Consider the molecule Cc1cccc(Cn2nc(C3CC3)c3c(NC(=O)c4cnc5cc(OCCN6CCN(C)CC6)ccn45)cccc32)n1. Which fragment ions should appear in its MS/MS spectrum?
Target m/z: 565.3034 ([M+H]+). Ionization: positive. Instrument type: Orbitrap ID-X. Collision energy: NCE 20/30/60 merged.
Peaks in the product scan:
#ProductMz	relative abundance
70.0650	12.5
84.0806	13.3
98.0837	2.6
127.1230	100.0
